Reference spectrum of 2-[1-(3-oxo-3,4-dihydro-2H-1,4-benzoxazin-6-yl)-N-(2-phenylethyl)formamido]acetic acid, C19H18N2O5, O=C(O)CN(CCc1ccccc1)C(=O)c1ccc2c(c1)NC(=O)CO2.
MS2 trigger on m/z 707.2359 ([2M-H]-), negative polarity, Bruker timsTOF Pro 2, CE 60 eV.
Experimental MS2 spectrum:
ions <- data.frame(mz = c(106.0293, 148.0403, 205.0608, 217.0608, 249.0524, 281.1295, 307.1091, 353.1143),
  intensity = c(5, 48, 100, 17, 8, 2, 20, 14),
  ion = c("C6H4NO-", "C8H6NO2-", "C10H9N2O3-", "C11H9N2O3-", "C11H9N2O5-", "C17H17N2O2-", "C18H15N2O3-", "C19H17N2O5-"))
